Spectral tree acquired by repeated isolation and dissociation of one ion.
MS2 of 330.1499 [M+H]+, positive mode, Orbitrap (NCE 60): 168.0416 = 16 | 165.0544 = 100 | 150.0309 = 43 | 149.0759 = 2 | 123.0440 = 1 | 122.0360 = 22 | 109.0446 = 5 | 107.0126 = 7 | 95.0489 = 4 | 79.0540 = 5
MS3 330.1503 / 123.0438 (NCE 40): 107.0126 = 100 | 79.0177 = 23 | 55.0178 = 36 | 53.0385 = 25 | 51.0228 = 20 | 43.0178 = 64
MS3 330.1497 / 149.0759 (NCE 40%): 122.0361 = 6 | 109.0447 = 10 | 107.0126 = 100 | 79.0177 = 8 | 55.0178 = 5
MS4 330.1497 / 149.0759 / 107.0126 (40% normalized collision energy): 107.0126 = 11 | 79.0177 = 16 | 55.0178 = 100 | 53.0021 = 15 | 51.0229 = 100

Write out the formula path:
C19H21FNO3+, minus C12H14FNO gives C7H7O2+
C19H21FNO3+, minus C9H11NO3 gives C10H10F+
{"formula": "C19H20FNO3", "smiles": "COc1cccc(OC)c1C(=O)N1CCC(c2cccc(F)c2)C1"}
